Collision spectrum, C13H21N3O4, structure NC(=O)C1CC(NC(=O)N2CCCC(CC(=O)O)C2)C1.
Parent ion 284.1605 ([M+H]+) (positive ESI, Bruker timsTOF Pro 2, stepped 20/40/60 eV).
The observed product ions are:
79.0544|3 / 80.0499|4 / 81.0702|5 / 82.0662|3 / 83.0490|6 /
84.0809|3 / 108.0815|8 / 109.0650|3 / 126.0918|100 / 144.1025|50 /
267.1344|4 / 284.1613|23
Ion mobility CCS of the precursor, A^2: 168.5
